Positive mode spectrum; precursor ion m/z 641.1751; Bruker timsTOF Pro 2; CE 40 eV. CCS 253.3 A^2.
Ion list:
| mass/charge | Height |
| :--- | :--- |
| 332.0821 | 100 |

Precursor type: [2M+Na]+. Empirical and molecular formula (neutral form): C14H13F2N3O3.
